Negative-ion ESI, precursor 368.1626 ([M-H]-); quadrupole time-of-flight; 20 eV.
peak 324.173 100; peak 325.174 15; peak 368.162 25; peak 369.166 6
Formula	C20H23N3O4
Fragments	324.173 C19H22N3O2-
Smiles	O=C(Nc1cccc(CN2CCC(CO)CC2)c1)c1ccc(C(=O)O)nc1
